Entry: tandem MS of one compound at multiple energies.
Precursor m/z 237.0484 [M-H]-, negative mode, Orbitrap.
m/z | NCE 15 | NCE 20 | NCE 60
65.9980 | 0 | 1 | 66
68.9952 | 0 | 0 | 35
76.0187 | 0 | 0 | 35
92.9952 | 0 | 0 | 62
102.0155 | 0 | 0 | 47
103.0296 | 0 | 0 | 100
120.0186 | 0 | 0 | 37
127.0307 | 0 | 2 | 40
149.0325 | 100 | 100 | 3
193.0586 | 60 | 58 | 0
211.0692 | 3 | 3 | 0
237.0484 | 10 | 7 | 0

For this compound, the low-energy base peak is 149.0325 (C5H4F3N2-) and the high-energy base peak is 103.0296 (C6H3N2-).
{"formula": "C8H9F3N2O3", "smiles": "Cc1nn(CCO)c(C(F)(F)F)c1C(=O)O"}
